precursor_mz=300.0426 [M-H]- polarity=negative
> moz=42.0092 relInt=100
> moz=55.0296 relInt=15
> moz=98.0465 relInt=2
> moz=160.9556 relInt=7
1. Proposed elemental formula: C11H13Cl2N5O
2. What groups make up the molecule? benzene ring; aryl chloride
3. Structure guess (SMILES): CCOc1c(Cl)cc(Cl)cc1CNc1nnnn1C
4. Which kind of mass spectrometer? Orbitrap ID-X
5. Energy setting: NCE 60%
